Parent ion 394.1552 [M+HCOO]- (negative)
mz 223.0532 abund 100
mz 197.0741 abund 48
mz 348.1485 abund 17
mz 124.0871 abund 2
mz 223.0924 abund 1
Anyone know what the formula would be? C16H23N5O2S
Compound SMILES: CCCn1nccc1NC(=O)NC(CC)C(=O)NCc1cccs1
Instrument: Orbitrap ID-X
Which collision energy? NCE 20%
